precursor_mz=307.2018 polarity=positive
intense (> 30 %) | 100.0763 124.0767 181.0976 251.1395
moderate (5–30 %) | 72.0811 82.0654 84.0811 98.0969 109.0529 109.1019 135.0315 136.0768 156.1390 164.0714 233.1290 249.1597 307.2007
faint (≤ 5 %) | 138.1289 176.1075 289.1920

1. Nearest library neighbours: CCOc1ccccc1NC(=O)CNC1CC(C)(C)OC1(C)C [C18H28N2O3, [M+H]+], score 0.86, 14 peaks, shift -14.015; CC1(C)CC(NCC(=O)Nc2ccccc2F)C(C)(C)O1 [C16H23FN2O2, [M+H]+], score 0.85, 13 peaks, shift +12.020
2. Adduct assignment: [M+H]+
3. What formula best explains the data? C17H26N2O3
4. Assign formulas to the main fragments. 251.1395 C13H19N2O3+, 233.1290 C13H17N2O2+, 181.0976 C9H13N2O2+, 136.0768 C8H10NO+, 124.0767 C7H10NO+, 109.0529 C6H7NO+, 100.0763 C5H10NO+, 84.0811 C5H10N+
5. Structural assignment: COc1ccccc1NC(=O)CNC1CC(C)(C)OC1(C)C
6. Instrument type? Bruker timsTOF Pro 2
7. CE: 20/40/60 eV combined
8. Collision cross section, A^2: 177.4
